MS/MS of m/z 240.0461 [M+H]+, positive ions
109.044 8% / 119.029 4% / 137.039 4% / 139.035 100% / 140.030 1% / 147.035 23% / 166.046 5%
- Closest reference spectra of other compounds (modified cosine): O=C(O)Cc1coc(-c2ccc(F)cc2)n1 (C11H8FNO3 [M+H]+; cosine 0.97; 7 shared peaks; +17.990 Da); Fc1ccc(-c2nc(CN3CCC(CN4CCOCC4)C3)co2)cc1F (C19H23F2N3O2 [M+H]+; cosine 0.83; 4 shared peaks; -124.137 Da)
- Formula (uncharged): C11H7F2NO3
- What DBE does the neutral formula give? 8
- Top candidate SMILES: O=C(O)Cc1coc(-c2ccc(F)c(F)c2)n1
- Instrument: Orbitrap ID-X
- CE: NCE 60
